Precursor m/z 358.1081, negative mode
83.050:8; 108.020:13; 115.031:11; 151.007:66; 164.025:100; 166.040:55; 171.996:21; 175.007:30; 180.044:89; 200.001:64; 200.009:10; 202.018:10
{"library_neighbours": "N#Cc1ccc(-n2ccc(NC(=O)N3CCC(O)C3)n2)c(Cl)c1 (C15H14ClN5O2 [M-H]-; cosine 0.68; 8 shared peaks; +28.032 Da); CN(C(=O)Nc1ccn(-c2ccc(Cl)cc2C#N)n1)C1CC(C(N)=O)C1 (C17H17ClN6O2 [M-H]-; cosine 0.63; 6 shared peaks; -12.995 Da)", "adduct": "[M-H]-", "formula": "C17H18ClN5O2", "fragments": "200.001 C10H3ClN3-; 175.007 C9H4ClN2-; 166.040 C10H4N3-; 164.025 C10H2N3-; 108.020 C4H2N3O-", "smiles": "CC1CN(C(=O)Nc2ccn(-c3ccc(C#N)cc3Cl)n2)CC1CO", "instrument": "Bruker timsTOF Pro 2", "collision_energy": "60 eV", "ccs": "190.0"}
